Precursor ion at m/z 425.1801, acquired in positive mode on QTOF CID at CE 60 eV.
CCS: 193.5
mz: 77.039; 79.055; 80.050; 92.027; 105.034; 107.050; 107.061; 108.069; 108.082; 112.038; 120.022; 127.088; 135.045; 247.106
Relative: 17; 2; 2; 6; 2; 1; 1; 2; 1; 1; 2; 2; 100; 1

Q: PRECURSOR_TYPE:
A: [M+H]+
Q: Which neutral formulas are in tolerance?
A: C20H23F3N4O3 (+1.4 ppm), C13H31F2N4O5PS (+1.7 ppm), C17H27ClF6N2O (+2.9 ppm), C23H22F2N4O2 (+4.1 ppm), C23H20N8O (-7.5 ppm); 171 CHNOPSFCl formulas within 10 ppm
Q: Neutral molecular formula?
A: C20H23F3N4O3
Q: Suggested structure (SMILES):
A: COc1ccccc1-c1nc(C2CCN(C3CCN(CC(F)(F)F)C3=O)CC2)no1
